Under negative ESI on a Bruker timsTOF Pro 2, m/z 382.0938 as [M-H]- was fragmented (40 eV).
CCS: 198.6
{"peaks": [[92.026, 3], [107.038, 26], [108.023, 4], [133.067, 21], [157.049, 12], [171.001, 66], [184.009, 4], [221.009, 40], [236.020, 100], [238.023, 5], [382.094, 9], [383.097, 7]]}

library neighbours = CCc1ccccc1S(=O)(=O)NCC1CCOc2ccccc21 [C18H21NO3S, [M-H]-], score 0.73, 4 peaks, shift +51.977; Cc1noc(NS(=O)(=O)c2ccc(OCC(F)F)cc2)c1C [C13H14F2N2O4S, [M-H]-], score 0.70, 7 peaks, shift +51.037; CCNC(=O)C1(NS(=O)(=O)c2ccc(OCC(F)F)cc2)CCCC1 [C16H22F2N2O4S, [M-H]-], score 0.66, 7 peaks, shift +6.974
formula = C18H19F2NO4S
fragments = 236.020 C8H8F2NO3S-; 221.009 C8H7F2O3S-
smiles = O=S(=O)(NCC1CCOc2ccccc21)c1ccc(OCC(F)F)cc1
name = 4-(2,2-difluoroethoxy)-N-[(3,4-dihydro-2H-1-benzopyran-4-yl)methyl]benzene-1-sulfonamide
